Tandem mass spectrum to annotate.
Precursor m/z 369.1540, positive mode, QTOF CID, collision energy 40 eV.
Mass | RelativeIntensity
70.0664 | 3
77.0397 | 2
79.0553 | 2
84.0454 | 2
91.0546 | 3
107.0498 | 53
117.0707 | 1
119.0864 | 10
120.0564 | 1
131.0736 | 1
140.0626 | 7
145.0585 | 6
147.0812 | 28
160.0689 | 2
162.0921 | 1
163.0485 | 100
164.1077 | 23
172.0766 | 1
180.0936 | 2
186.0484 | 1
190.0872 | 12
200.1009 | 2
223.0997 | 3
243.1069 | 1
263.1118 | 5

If [M+H]+ is correct, the neutral compound is 369.1540 - 1.0073 = 368.1467 Da.
Mass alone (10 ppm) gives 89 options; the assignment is C17H19F3N4O2, error +1.9 ppm, RDBE 9.
Key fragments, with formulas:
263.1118 C10H14F3N4O+, loss of C7H6O
190.0872 C11H12NO2+, loss of C6H8F3N3
163.0485 C6H6F3N2+, loss of C11H14N2O2
Record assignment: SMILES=CC1CN(C(=O)NCc2cn(C)nc2C(F)(F)F)Cc2ccccc2O1; formula=C17H19F3N4O2
